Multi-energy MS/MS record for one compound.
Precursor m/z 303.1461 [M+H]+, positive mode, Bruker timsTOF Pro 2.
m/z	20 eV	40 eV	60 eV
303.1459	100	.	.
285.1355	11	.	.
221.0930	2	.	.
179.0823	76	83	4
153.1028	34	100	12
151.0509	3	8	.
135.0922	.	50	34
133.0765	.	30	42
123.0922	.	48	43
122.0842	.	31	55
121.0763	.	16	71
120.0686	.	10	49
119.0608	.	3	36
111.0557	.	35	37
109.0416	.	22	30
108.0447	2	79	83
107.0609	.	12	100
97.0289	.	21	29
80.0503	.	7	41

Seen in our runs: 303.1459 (C15H19N4O3+) tops the low-energy scan, 107.0609 (C6H7N2+) tops the high-energy scan.
{"fragments": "285.1355 C15H17N4O2+; 179.0823 C9H11N2O2+; 153.1028 C8H13N2O+; 135.0922 C8H11N2+; 133.0765 C8H9N2+; 123.0922 C7H11N2+; 122.0842 C7H10N2+; 121.0763 C7H9N2+", "formula": "C15H18N4O3", "name": "(2R,3R)-N-[(3-hydroxypyridin-2-yl)methyl]-2-(1-methyl-1H-imidazol-2-yl)oxolane-3-carboxamide", "smiles": "Cn1ccnc1C1OCCC1C(=O)NCc1ncccc1O"}
